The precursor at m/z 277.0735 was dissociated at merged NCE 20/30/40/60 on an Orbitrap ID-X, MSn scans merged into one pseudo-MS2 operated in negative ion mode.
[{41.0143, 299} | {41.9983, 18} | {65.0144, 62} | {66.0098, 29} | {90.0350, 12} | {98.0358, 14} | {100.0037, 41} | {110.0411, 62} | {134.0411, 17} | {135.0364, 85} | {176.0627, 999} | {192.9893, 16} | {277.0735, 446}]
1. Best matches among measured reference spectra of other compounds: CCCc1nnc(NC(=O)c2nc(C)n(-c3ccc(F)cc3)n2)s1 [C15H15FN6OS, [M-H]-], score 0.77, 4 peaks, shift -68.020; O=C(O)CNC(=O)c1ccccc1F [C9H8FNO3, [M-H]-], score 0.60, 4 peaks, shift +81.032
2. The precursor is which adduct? [M-H]-
3. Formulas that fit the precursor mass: C8H10N10S (-1.0 ppm), C9H16Cl2N6 (-2.1 ppm), C11H15FO7 (+2.1 ppm), C12H11FN4O3 (-2.7 ppm); 18 CHNOPSFCl formulas within 5 ppm
4. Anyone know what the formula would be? C12H11FN4O3
5. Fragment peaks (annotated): 176.0627 C9H7FN3-; 100.0037 C3H2NO3-; 65.0144 C3HN2-
6. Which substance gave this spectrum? 2-{[1-(4-fluorophenyl)-5-methyl-1H-1,2,4-triazol-3-yl]formamido}acetic acid
7. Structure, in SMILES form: Cc1nc(C(=O)NCC(=O)O)nn1-c1ccc(F)cc1
